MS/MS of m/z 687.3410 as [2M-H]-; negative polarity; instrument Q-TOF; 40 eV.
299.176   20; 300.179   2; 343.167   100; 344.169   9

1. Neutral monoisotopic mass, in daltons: 344.1736
2. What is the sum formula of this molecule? C19H24N2O4
3. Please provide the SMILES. O=C(CCc1ccccc1C(=O)O)NC1CCN(C(=O)C2CC2)CC1
4. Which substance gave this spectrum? 2-{2-[(1-cyclopropanecarbonylpiperidin-4-yl)carbamoyl]ethyl}benzoic acid
